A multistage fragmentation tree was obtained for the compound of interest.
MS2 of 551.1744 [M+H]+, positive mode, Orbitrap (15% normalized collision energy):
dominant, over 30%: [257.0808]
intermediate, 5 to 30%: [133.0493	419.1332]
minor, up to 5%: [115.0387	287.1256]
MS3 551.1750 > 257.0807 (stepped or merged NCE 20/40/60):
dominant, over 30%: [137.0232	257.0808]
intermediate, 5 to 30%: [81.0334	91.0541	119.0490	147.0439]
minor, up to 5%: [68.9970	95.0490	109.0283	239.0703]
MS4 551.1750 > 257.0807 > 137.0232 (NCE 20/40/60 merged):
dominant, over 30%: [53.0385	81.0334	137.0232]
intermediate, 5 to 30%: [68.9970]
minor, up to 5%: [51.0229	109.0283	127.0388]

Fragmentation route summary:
C26H31O13+ -(C11H18O9)-> C15H13O4+ -(C8H8O)-> C7H5O3+
Formula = C26H30O13
Smiles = OCC1(O)COC(OC2C(Oc3ccc(C=CC(=O)c4ccc(O)cc4O)cc3)OC(CO)C(O)C2O)C1O
Name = Isoliquiritin apioside
Main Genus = Glycyrrhiza
